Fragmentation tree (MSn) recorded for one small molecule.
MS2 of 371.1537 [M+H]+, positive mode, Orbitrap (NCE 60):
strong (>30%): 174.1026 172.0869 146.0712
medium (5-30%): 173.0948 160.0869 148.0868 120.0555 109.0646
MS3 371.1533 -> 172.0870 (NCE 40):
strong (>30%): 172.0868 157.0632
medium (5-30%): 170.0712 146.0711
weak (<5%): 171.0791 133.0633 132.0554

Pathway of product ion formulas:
C19H23N4O2S+ -(C9H13NO2S)-> C10H10N3+
formula: C19H22N4O2S
smiles: CCn1c(C2CCN(S(=O)(=O)c3cccc(C)c3)C2)nc2cccnc21
name: 3-{3-ETHYL-3H-IMIDAZO[4,5-B]PYRIDIN-2-YL}-1-(3-METHYLBENZENESULFONYL)PYRROLIDINE
